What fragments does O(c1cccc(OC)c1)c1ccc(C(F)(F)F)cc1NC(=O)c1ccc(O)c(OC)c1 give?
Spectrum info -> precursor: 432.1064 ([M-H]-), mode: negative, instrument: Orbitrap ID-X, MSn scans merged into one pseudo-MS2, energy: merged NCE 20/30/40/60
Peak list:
```
(108.0211,444)
(118.0295,78)
(123.0444,155)
(129.0151,174)
(179.0368,201)
(196.0393,85)
(199.0429,164)
(207.0314,158)
(227.0375,251)
(262.0670,1000)
(267.0496,107)
(282.0731,747)
(293.0290,158)
(308.0523,77)
(417.0808,148)
(432.1047,310)
```
